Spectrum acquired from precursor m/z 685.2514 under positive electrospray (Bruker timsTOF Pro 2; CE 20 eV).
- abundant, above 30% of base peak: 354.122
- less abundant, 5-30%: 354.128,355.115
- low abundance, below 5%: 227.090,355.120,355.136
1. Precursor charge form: [2M+Na]+
2. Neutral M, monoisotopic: 331.1308
3. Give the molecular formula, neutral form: C15H17F4N3O
